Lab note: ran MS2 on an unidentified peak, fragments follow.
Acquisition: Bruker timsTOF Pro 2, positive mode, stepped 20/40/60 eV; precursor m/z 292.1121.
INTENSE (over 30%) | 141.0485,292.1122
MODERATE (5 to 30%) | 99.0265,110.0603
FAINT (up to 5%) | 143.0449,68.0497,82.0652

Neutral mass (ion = [M+H]+): 292.1121 - 1.0073 = 291.1048 Da.
formula_candidates=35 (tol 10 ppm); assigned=C14H17N3O2S; error=+2.3 ppm; rdbe=8
So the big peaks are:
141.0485 C6H9N2S+, loss of C8H9NO2
110.0603 C6H8NO+, loss of C8H10N2OS
82.0652 C5H8N+, loss of C9H10N2O2S
68.0497 C4H6N+, loss of C10H12N2O2S
Product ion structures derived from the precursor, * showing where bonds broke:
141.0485 *Nc1nc2c(s1)CCC2
110.0603 *Cc1c(C)noc1C
Identified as n1oc(C)c(CCC(=O)Nc2nc3c(s2)CCC3)c1C (molecular formula C14H17N3O2S).
